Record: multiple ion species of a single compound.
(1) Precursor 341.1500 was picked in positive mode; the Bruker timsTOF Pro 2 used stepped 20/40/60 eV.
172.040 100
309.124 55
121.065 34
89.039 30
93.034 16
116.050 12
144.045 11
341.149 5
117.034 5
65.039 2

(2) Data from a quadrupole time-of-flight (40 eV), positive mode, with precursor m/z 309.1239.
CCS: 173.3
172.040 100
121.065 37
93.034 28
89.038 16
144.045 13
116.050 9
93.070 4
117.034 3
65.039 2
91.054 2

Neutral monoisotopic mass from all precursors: 340.1427 from 341.1500 as [M+H]+, 340.1428 from 309.1239 as [M+H-CH3OH]+.
FORMULA: C19H20N2O4
FRAGMENTS: from the [M+H-CH3OH]+ precursor, 172.040 C10H6NO2+; 144.045 C9H6NO+; 121.065 C8H9O+; 93.034 C6H5O+; 89.038 C7H5+
SMILES: COC(=O)C1C2CCC(C2)C1NC(=O)c1ccc(-c2cnco2)cc1
